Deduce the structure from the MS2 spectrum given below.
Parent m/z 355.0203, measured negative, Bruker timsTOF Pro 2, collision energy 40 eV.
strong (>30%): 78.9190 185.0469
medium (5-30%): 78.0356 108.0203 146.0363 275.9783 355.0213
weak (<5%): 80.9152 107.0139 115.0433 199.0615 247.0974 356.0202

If [M-H]- is correct, the neutral compound is 355.0203 + 1.0073 = 356.0276 Da.
Elemental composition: C16H13BrN4O, +0.9 ppm, RDBE 12.
Subformula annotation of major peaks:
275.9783 C11H7BrN3O-, loss of C5H5N
185.0469 C9H5N4O-, loss of C7H7Br
108.0203 C4H2N3O-, loss of C12H10BrN
78.9190 Br-, loss of C16H12N4O; bromide
78.0356 C5H4N-, loss of C11H8BrN3O
Possible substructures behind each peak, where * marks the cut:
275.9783 *C(=O)Nc1ccnn1Cc1cccc(Br)c1
185.0469 *n1nccc1NC(=O)c1cccnc1
108.0203 *C(=O)Nc1ccnn1*
78.0356 *c1cccnc1
The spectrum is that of N-{1-[(3-bromophenyl)methyl]-1H-pyrazol-5-yl}pyridine-3-carboxamide, C16H13BrN4O, SMILES O=C(Nc1ccnn1Cc1cccc(Br)c1)c1cccnc1.
